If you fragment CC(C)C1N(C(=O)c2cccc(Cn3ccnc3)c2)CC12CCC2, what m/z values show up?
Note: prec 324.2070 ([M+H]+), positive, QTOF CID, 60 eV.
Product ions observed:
* mass=89.0393 int=3 ann=C7H5+
* mass=90.0470 int=7 ann=C7H6+
* mass=91.0548 int=100 ann=C7H7+
* mass=118.0422 int=3
* mass=119.0500 int=20 ann=C8H7O+
* mass=130.0672 int=2
